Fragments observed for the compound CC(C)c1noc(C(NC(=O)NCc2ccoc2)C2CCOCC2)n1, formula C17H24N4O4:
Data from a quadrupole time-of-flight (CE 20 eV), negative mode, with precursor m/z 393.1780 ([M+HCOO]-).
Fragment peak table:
strong (>30%): 235.1087 347.1720
medium (5-30%): 155.0820
CCS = 198.9
